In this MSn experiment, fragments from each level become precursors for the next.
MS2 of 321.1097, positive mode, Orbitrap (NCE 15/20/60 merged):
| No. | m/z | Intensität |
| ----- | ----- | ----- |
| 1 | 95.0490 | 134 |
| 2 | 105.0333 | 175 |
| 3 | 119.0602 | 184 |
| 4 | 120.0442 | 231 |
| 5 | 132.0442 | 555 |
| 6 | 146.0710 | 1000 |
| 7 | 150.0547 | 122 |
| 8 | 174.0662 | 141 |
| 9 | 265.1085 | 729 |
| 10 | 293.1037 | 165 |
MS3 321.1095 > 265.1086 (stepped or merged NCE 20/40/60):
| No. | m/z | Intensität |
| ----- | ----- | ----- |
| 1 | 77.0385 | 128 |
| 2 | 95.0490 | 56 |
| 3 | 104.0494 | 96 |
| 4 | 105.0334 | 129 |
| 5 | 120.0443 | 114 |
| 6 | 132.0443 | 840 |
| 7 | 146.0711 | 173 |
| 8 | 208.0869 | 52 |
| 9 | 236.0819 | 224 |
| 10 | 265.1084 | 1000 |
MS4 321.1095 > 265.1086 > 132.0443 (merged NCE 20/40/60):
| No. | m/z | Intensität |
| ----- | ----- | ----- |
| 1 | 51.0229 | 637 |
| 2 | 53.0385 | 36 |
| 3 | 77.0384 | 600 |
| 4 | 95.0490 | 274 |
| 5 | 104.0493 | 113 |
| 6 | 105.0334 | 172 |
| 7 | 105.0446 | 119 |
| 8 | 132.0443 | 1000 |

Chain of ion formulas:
C16H13N6O2+ -(CN2O)-> C15H13N4O+
Q: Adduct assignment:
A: [M+H]+
Q: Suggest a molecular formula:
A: C16H12N6O2
Q: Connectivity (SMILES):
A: O=C(Cn1nnc2ccccc2c1=O)Nc1nc2ccccc2[nH]1
